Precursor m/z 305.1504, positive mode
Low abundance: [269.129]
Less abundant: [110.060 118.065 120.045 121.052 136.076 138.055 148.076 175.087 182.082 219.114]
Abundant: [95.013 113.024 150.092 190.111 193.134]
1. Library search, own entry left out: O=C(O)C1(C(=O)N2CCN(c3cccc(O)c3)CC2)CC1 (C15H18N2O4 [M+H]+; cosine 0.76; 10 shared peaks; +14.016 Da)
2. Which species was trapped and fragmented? [M+H]+
3. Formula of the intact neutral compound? C16H20N2O4
4. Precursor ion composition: C16H21N2O4+
5. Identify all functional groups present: carboxylic acid, amide, methoxy, aniline nitrogen, benzene ring, piperazine
6. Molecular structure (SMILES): COc1ccccc1N1CCN(C(=O)C2(C(=O)O)CC2)CC1
7. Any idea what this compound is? 1-[4-(2-methoxyphenyl)piperazine-1-carbonyl]cyclopropane-1-carboxylic acid
8. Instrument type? Bruker timsTOF Pro 2
9. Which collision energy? 40 eV
10. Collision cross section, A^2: 169.1
